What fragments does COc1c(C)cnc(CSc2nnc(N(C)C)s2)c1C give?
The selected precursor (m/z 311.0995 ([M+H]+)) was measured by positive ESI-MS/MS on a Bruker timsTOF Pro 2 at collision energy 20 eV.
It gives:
130.0438 (11) (C4H8N3S+)
150.0920 (4) (C9H12NO+)
151.0997 (6)
182.0641 (100) (C9H12NOS+)
277.1125 (3)
278.1203 (8)
311.0999 (44) (C13H19N4OS2+)
Ion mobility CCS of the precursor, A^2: 169.8
